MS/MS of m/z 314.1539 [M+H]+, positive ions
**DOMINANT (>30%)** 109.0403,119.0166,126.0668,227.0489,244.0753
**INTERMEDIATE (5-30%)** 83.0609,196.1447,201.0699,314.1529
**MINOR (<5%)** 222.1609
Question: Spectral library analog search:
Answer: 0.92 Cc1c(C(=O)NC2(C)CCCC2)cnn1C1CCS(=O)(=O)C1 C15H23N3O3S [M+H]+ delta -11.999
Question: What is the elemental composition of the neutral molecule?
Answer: C14H23N3O3S
Question: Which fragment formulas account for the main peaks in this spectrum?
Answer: 244.0753 C9H14N3O3S+, 227.0489 C9H11N2O3S+, 201.0699 C8H13N2O2S+, 196.1447 C10H18N3O+, 126.0668 C5H8N3O+, 119.0166 C4H7O2S+, 109.0403 C5H5N2O+, 83.0609 C4H7N2+
Question: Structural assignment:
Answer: Cc1c(C(=O)NCC(C)(C)C)cnn1C1CCS(=O)(=O)C1
Question: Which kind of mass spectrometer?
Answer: Bruker timsTOF Pro 2
Question: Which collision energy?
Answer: 40 eV
Question: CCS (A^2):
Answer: 177.3
